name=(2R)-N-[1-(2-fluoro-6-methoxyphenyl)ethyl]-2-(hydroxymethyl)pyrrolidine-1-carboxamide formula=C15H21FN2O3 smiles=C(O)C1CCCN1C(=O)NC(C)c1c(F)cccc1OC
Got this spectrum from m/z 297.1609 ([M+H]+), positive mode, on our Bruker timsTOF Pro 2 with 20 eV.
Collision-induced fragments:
84.082,6 | 102.092,100 | 128.072,6 |
145.098,32 | 153.072,72 | 171.114,5 |
297.162,33
CCS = 169.4
